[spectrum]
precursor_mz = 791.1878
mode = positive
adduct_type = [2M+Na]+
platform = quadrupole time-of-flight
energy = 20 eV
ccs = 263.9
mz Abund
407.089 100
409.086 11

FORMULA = C19H17ClN4O3
